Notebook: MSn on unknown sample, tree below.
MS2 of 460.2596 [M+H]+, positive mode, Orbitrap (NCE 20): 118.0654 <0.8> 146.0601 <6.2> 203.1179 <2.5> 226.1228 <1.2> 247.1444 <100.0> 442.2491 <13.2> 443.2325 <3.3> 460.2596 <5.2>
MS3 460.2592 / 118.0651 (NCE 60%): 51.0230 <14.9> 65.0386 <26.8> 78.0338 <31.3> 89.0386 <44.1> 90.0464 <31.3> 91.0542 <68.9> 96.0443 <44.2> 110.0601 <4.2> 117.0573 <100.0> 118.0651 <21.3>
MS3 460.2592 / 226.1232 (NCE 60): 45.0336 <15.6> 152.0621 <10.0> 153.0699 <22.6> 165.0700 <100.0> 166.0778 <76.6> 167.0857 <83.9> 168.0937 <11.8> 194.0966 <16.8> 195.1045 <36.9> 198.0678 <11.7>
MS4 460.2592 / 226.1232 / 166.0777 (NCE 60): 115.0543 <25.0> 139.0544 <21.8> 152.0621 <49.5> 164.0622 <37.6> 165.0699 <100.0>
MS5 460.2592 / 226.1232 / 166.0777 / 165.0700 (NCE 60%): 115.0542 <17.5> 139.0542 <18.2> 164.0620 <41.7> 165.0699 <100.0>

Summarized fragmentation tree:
C28H34N3O3+, minus C20H26N2O3 gives C8H8N+
C28H34N3O3+, minus C13H18N2O2 gives C15H16NO+, minus C2H6NO gives C13H10+, minus H gives C13H9+
What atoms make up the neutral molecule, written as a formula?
C28H33N3O3
What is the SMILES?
COCc1ccc(-c2ccc(N(CC(N)C(C)OC)C(=O)C3CC3c3ccccn3)cc2)cc1
